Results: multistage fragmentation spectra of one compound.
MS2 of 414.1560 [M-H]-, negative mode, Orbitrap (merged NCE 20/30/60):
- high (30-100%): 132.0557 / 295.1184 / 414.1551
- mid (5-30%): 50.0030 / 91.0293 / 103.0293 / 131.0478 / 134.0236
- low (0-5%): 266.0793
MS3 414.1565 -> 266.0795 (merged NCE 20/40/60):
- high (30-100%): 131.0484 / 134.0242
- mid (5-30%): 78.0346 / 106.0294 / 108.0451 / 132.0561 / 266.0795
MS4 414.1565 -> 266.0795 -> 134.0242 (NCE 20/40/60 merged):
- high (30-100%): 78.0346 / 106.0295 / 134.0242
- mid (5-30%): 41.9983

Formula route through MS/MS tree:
C23H20N5O3- -(C9H10NO)-> C14H10N4O2- -(C7H6N3)-> C7H4NO2-
{"formula": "C23H21N5O3", "name": "3-{[(4-ETHOXYPHENYL)CARBAMOYL]METHYL}-N-PHENYL-[1,2,4]TRIAZOLO[4,3-A]PYRIDINE-6-CARBOXAMIDE", "smiles": "CCOc1ccc(NC(=O)Cc2nnc3ccc(C(=O)Nc4ccccc4)cn23)cc1"}
